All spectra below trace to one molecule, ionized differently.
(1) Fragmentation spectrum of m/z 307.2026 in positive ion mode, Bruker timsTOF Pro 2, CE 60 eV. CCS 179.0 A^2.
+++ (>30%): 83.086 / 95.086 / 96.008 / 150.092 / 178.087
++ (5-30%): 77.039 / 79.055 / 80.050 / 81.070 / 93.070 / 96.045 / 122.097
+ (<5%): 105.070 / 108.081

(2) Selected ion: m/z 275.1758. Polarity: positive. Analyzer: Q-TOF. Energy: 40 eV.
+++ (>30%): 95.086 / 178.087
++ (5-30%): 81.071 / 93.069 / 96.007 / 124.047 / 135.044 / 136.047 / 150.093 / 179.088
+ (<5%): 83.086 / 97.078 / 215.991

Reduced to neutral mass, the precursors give 306.1953 from 307.2026 as [M+H]+; 306.1947 from 275.1758 as [M+H-CH3OH]+.
Based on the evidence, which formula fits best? C17H26N2O3
Formula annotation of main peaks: from the [M+H]+ precursor, 178.087 C10H12NO2+; 150.092 C9H12NO+; 96.008 C4H2NO2+; 95.086 C7H11+; 83.086 C6H11+
Propose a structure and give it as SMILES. COC1(C)CCN(C(=O)c2coc(C3CCCCC3)n2)CC1
